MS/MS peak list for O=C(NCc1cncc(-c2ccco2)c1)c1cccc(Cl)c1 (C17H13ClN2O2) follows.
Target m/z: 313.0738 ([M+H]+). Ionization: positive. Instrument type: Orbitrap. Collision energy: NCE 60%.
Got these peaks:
[
138.9944 (1.00) (C7H4ClO+)
158.0600 (0.38) (C10H8NO+)
130.0651 (0.28) (C9H8N+)
103.0541 (0.21)
129.0101 (0.17)
139.0057 (0.16)
173.0711 (0.10) (C10H9N2O+)
159.0678 (0.07)
]
